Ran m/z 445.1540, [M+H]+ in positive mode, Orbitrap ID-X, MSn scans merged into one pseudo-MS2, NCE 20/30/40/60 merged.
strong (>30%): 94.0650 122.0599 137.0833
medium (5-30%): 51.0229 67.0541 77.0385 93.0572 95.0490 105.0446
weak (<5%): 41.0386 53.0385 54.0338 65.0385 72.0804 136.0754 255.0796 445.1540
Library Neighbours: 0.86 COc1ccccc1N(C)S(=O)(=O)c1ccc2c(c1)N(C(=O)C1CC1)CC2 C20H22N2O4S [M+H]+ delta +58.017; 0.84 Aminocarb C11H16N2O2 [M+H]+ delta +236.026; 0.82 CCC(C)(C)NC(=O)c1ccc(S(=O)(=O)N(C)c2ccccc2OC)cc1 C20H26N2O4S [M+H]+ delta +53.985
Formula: C21H24N4O5S
Fragments: 137.0833 C8H11NO+, 122.0599 C7H8NO+, 94.0650 C6H8N+, 93.0572 C6H7N+, 77.0385 C6H5+
Smiles: COc1ccc(NS(=O)(=O)c2cc(-c3[nH]ncc3C(=O)N3CCCC3)oc2C)c(C)c1
Name: N-(4-METHOXY-2-METHYLPHENYL)-2-METHYL-5-[4-(PYRROLIDINE-1-CARBONYL)-1H-PYRAZOL-5-YL]FURAN-3-SULFONAMIDE
